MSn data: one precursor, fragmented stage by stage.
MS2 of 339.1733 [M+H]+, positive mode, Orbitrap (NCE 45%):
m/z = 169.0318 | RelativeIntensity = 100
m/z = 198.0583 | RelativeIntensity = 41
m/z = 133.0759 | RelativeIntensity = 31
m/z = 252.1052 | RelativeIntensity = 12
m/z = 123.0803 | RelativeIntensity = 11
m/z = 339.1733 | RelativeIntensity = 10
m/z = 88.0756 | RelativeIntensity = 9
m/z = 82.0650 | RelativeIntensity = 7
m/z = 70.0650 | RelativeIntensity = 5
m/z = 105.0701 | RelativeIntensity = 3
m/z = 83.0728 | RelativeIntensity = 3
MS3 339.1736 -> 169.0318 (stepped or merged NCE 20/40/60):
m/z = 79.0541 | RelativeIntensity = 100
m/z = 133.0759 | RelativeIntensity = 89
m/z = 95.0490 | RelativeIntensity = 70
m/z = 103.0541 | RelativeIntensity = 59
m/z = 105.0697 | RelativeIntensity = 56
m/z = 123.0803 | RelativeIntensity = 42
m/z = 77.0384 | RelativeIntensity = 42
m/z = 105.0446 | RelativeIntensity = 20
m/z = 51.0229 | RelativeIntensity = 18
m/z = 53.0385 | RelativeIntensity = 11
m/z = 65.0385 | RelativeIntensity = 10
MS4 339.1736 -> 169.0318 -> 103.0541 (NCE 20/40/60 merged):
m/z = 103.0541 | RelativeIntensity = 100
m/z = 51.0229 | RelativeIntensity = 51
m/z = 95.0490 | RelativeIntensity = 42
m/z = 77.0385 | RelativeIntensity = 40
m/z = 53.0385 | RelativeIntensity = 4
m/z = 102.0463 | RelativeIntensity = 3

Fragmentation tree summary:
C17H27N2O3S+ -(C9H18N2O)-> C8H9O2S+ -(H2O2S)-> C8H7+
{"formula": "C17H26N2O3S", "smiles": "CCc1ccc(S(=O)(=O)N2CCC(N3CCC(O)C3)CC2)cc1"}
